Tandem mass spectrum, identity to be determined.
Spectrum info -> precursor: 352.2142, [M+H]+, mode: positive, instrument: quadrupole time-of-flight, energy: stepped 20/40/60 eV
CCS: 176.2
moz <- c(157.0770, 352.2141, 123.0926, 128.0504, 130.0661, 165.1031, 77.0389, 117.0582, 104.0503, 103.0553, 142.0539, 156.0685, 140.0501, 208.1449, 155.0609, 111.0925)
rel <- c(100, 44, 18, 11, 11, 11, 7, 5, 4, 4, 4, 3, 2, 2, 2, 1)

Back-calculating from [M+H]+, 352.2142 - 1.0073 yields a neutral mass of 351.2069 Da.
My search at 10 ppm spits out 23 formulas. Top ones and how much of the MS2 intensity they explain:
C17H26FN5O2 -0.4 ppm, 97%
C18H30N3O2P -1.8 ppm, 95%
C20H25N5O +2.9 ppm, 97%
Fragment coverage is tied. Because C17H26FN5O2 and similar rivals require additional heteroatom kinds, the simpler C20H25N5O is chosen (+2.9 ppm; RDBE 11).
Fragment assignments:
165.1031 C9H13N2O+, loss of C11H13N3
157.0770 C10H9N2+, loss of C10H17N3O
128.0504 C9H6N+, loss of C11H20N4O
123.0926 C7H11N2+, loss of C13H15N3O
77.0389 C6H5+, loss of C14H21N5O; phenyl
Result: N-methyl-N-[(1-phenyl-1H-pyrazol-4-yl)methyl]-3-(1,3,5-trimethyl-1H-pyrazol-4-yl)propanamide | C20H25N5O | Cc1nn(C)c(C)c1CCC(=O)N(C)Cc1cnn(-c2ccccc2)c1
